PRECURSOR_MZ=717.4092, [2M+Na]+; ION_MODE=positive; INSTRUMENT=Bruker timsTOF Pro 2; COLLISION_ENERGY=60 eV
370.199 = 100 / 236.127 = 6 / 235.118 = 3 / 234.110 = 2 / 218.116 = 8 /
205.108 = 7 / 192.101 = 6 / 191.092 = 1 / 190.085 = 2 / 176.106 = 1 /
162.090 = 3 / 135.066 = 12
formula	C20H29NO4
fragments	370.199 C20H29NNaO4+, 236.127 C11H19NNaO3+, 218.116 C11H17NNaO2+, 192.101 C11H14NO2+, 162.090 C8H13NNaO+
groups	amide; alcohol; benzene ring; pyrrolidine
smiles	Cc1cc(C)c(OCC(=O)N2CCCC2C2COCCC2O)c(C)c1
